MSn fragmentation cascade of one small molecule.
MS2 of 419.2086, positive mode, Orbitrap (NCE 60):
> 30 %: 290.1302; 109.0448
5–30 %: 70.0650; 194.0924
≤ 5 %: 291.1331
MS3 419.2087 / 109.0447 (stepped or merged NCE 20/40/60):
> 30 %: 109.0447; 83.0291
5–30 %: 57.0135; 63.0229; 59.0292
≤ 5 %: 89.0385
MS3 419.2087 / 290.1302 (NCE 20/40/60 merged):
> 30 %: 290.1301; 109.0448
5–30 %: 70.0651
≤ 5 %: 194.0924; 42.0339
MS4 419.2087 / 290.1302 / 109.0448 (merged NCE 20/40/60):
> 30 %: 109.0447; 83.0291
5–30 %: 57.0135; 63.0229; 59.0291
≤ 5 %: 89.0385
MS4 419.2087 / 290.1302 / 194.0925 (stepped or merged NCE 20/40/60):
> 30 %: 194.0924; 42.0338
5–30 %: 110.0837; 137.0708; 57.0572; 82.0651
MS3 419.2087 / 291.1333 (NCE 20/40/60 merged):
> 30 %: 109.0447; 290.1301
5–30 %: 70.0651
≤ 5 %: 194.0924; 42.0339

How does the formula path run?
C21H28FN4O4+, minus C14H22N4O4 gives C7H6F+
C21H28FN4O4+, minus C6H11NO2 gives C15H17FN3O2+, minus C8H11N3O2 gives C7H6F+
C21H28FN4O4+, minus C6H11NO2 gives C15H17FN3O2+, minus C6H5F gives C9H12N3O2+
C21H28FN4O4+, minus C6H9FN2 gives C15H19N2O4+
1. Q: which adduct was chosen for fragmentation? [M+H]+
2. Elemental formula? C21H27FN4O4
3. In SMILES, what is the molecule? O=C(CN1CCC2(CC1)NC(=O)N(Cc1ccc(F)cc1)C2=O)NCC1CCCO1
